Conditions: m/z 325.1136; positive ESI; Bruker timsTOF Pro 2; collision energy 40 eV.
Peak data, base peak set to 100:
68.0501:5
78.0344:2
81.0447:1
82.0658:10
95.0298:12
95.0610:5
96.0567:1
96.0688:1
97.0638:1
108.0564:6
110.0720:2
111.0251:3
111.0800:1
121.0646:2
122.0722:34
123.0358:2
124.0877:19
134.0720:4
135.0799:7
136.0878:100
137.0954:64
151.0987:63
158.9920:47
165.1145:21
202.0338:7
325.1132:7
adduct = [M+H]+
formula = C14H17FN4O2S
groups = sulfonamide; benzene ring; aryl fluoride
smiles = C1CC1c1nnc(CN(C)S(=O)(=O)c2ccccc2F)n1C
